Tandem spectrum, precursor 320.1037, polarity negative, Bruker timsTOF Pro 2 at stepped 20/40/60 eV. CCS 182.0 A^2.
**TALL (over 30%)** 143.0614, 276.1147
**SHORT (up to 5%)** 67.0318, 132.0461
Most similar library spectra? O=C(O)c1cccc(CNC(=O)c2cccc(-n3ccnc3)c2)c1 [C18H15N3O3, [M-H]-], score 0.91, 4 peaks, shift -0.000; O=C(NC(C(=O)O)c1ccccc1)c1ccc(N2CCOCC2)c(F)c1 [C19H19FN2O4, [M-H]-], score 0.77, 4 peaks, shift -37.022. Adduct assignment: [M-H]-. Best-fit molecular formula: C18H15N3O3. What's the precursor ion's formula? C18H14N3O3-. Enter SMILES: O=C(O)Cc1cccc(NC(=O)c2ccc(-n3ccnc3)cc2)c1.
